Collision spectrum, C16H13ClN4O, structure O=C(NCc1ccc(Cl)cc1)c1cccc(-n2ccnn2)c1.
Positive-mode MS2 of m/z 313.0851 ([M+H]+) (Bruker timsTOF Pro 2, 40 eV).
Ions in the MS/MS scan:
89.0396:3 116.0500:6 124.0512:23 125.0159:100 145.0638:15 201.0787:3 313.0871:16
CCS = 187.8
